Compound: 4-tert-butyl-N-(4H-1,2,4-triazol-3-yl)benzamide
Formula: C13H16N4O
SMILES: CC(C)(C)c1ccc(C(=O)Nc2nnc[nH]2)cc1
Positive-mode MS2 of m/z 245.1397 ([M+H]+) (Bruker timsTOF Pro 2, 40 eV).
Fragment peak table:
91.055 (151), 93.070 (25), 105.070 (188), 111.031 (33), 115.054 (22), 117.070 (36), 118.078 (202), 131.086 (32), 133.101 (117), 146.073 (341), 161.097 (999), 197.082 (61), 211.099 (21), 212.106 (76), 227.130 (59)
